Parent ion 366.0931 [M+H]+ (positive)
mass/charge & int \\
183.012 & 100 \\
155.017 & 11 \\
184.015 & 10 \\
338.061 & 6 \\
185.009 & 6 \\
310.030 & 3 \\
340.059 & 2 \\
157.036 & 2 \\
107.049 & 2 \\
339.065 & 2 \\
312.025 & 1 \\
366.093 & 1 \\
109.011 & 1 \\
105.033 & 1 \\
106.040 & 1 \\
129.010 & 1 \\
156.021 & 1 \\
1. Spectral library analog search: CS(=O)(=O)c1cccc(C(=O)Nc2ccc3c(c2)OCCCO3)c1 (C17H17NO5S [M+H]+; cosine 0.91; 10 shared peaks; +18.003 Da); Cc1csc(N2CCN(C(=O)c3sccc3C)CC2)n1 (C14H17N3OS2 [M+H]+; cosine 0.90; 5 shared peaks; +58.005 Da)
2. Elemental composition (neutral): C18H20ClNO3S
3. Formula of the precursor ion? C18H21ClNO3S+
4. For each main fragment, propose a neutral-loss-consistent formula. 338.061 C16H17ClNO3S+; 310.030 C14H13ClNO3S+; 183.012 C8H7O3S+; 155.017 C7H7O2S+
5. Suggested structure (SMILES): CCc1ccc(Cl)c(CC)c1NC(=O)c1cccc(S(C)(=O)=O)c1
6. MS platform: Bruker timsTOF Pro 2
7. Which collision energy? 40 eV
8. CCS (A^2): 189.1
